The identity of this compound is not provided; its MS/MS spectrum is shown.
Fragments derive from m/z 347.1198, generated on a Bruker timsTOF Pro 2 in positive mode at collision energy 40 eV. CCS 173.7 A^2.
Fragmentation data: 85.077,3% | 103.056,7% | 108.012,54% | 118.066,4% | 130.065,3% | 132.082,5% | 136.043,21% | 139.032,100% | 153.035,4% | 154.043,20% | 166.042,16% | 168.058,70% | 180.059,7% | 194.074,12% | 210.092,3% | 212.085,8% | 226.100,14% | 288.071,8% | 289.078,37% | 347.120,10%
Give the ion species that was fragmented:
[M+H]+
What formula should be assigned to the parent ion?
C15H24ClN2O3S+
Base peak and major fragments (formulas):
289.078 C12H18ClN2O2S+, 226.100 C12H17ClNO+, 168.058 C9H11ClN+, 166.042 C9H9ClN+, 154.043 C8H9ClN+, 139.032 C6H7N2S+, 136.043 C4H10NO2S+, 108.012 C2H6NO2S+
Any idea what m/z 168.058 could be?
C9H11ClN+
To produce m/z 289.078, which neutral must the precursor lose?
C3H6O
Formula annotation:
C15H23ClN2O3S
Moieties:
tertiary amine, sulfonamide, benzene ring, morpholine, aryl chloride
Structure, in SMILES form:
CC1COC(c2ccccc2Cl)CN1CCCNS(C)(=O)=O
